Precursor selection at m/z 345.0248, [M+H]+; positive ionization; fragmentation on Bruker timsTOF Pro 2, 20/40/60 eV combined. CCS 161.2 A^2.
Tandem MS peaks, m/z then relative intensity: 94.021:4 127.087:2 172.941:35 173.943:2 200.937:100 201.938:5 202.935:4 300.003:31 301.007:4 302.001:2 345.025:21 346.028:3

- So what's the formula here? C13H14BrFN2O3
- Propose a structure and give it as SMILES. C1CN(C(=O)c2cc(F)ccc2Br)CC(O)(C(N)=O)C1
